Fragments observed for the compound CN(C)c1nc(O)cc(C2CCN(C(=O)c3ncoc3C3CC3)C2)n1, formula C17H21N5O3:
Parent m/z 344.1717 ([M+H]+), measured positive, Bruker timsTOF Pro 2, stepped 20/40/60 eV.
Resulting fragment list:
M/Z: 344.173,136.040,108.045,80.050,192.114,180.114,122.061,326.161,207.124,235.120
height: 100,29,22,11,7,6,4,3,2,2
annotation: C17H22N5O3+,C7H6NO2+,C6H6NO+,C5H6N+,C10H14N3O+,C9H14N3O+,-,C17H20N5O2+,C10H15N4O+,C11H15N4O2+
Ion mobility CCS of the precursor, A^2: 179.6
